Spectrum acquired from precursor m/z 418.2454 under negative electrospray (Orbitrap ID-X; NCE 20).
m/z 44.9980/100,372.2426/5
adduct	[M+HCOO]-
formula	C20H31N5O2
rdbe	8
smiles	CC1CCN(C(=O)N2CC(CNC(=O)C3CC3)C(c3cncn3C)C2)CC1
